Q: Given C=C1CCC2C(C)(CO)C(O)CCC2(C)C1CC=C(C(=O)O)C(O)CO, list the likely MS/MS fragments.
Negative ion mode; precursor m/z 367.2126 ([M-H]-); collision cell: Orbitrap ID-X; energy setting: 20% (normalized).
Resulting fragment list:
367.2099  1.00 C20H31O6-; 305.2100  0.15 C19H29O3-; 349.1991  0.08 C20H29O5-
